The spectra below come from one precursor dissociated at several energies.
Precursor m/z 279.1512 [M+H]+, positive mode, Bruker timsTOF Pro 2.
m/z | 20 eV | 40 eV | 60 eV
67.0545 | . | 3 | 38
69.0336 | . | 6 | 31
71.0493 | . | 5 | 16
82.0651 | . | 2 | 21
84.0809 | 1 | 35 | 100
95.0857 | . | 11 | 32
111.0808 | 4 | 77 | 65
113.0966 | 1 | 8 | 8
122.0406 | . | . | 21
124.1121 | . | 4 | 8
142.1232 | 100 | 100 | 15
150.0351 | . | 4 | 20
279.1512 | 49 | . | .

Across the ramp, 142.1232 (C8H16NO+) is the base peak at the low end and 84.0809 (C5H10N+) at the high end.
{"fragments": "150.0351 C8H5FNO+, 142.1232 C8H16NO+, 122.0406 C7H5FN+, 111.0808 C7H11O+, 95.0857 C7H11+, 84.0809 C5H10N+, 82.0651 C5H8N+, 71.0493 C4H7O+", "formula": "C15H19FN2O2", "smiles": "OCCCC1CCCN1Cc1nc2ccc(F)cc2o1"}
